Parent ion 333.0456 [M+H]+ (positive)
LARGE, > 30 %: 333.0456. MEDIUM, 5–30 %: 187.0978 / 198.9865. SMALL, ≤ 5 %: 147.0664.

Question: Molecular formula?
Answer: C13H13BrN6
Question: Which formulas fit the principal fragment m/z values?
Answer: 198.9865 C7H8BrN2+; 187.0978 C10H11N4+
Question: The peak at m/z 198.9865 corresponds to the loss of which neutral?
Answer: C6H6N4
Question: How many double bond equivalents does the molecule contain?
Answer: 10
Question: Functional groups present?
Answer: pyrazole; aryl bromide
Question: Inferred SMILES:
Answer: Brc1cnn(CC2CN(c3nccn4nccc34)C2)c1
Question: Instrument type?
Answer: Orbitrap ID-X
Question: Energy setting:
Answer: 20% (normalized)
